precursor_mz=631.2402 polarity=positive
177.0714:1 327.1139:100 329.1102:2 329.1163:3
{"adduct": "[2M+Na]+", "formula": "C16H20N2O2S", "smiles": "C1COC(C)(C)CN1C(=O)c1cccn1Cc1cccs1", "name": "2,2-dimethyl-4-{1-[(thiophen-2-yl)methyl]-1H-pyrrole-2-carbonyl}morpholine", "instrument": "Bruker timsTOF Pro 2", "collision_energy": "40 eV", "ccs": "239.5"}
